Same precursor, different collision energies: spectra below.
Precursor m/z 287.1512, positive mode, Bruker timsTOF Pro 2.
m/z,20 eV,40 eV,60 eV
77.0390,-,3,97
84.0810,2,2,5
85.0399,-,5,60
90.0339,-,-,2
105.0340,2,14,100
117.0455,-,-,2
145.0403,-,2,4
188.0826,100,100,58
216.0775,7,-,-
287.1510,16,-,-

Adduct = [M+H]+
Fragments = 188.0826 C10H10N3O+; 85.0399 C3H5N2O+; 77.0390 C6H5+
Formula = C15H18N4O2
Smiles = CN(CC(=O)N1CCCC1)c1noc(-c2ccccc2)n1
